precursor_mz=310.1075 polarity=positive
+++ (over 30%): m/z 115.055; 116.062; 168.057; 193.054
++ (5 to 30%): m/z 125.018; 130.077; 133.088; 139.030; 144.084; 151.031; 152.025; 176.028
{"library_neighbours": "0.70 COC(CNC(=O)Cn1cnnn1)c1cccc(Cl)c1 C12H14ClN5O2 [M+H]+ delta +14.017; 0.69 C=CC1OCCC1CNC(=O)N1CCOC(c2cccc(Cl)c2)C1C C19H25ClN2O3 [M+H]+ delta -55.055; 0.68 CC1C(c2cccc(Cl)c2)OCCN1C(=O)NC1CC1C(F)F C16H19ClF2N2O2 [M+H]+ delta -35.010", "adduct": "[M+H]+", "formula": "C13H16ClN5O2", "diagnostic_ions": "125.018 = chlorobenzyl", "smiles": "COC(c1ccc(Cl)cc1)C(C)NC(=O)Cn1cnnn1", "instrument": "Bruker timsTOF Pro 2", "collision_energy": "40 eV", "ccs": "166.0"}
